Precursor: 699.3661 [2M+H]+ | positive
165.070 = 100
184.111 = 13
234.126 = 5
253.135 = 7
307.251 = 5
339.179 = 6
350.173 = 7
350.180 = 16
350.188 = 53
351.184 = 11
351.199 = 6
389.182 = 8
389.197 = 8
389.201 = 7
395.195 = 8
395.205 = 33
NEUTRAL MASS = 349.1790
FORMULA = C21H23N3O2
GROUPS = amide; secondary amine; benzene ring; pyrrolidine
SMILES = CN(C(=O)CNC(=O)C1CCCN1)C1c2ccccc2-c2ccccc21
INSTRUMENT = Bruker timsTOF Pro 2
COLLISION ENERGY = 40 eV
CCS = 258.4
